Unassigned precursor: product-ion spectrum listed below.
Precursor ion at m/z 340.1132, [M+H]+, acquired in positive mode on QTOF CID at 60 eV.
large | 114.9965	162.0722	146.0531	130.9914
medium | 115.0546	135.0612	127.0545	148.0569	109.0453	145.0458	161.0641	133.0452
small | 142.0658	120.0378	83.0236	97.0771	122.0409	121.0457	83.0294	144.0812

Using [M+H]+, the arithmetic 340.1132 - 1.0073 gives 339.1059 Da for M.
Taking C15H18FN3O3S from the 75 candidates at 10 ppm (+1.9 ppm error, RDBE 8).
Observed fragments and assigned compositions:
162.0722 C10H9FN+, loss of C5H10N2O3S
148.0569 C9H7FN+, loss of C6H12N2O3S
146.0531 C10H7F+, loss of C5H12N3O3S
135.0612 C9H8F+, loss of C6H11N3O3S
130.9914 C3H3N2O2S+, loss of C12H16FNO
127.0545 C10H7+, loss of C5H12FN3O3S
115.0546 C9H7+, loss of C6H12FN3O3S
114.9965 C3H3N2OS+, loss of C12H16FNO2
109.0453 C7H6F+, loss of C8H13N3O3S; fluorobenzyl
Candidate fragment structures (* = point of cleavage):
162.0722 *C1CC(c2ccc(F)cc2)N(*)C1
130.9914 *n1nccc1S(*)(=O)=O
109.0453 *C(*)c1ccc(F)cc1
Answer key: 1-[(1-ethyl-1H-pyrazol-5-yl)sulfonyl]-5-(4-fluorophenyl)pyrrolidin-3-ol (C15H18FN3O3S); SMILES CCn1nccc1S(=O)(=O)N1CC(O)CC1c1ccc(F)cc1
